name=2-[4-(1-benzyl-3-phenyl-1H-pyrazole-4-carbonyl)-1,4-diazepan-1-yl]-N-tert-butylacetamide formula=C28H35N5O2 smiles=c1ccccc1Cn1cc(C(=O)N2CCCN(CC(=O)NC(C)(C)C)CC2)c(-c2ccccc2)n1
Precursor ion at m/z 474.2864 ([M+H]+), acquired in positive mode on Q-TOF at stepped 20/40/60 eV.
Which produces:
strong (>30%): 91.054 [C7H7+] 261.103 [C17H13N2O+] 474.287 [C28H36N5O2+]
medium (5-30%): 113.108 [C6H13N2+]
weak (<5%): 373.202 [C23H25N4O+]
Collision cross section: 222.6
